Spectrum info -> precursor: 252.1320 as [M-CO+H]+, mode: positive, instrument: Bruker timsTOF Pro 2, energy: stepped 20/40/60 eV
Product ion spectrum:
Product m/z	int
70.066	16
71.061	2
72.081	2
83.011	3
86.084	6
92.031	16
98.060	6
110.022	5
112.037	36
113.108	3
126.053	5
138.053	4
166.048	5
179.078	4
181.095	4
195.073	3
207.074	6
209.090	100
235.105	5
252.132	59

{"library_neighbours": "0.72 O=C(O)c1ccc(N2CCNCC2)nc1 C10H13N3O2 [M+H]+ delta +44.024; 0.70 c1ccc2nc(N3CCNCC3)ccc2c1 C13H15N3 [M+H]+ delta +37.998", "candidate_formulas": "C11H16F3N3O2 (+0.6 ppm), C13H20ClF2NO (-1.8 ppm), C11H22ClN3OS (+8.7 ppm), C17H14FN3 (+8.8 ppm); 19 CHNOPSFCl formulas within 10 ppm", "formula": "C11H16F3N3O2", "smiles": "CC1C(=O)NCCN1C1CCN(CC(F)(F)F)C1=O", "name": "3-methyl-4-[2-oxo-1-(2,2,2-trifluoroethyl)pyrrolidin-3-yl]piperazin-2-one"}
